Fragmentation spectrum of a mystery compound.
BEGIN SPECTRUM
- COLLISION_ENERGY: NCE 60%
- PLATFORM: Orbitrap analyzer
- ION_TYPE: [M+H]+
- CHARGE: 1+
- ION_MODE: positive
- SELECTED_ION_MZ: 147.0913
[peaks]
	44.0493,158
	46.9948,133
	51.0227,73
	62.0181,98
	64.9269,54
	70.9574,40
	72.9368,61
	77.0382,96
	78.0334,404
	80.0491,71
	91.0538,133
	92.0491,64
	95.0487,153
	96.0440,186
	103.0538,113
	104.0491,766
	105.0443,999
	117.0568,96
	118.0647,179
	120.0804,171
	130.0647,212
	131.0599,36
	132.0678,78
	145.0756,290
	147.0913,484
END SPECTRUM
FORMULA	C9H10N2
GROUPS	pyridine
NAME	Myosmine
SMILES	c1cncc(C2=NCCC2)c1
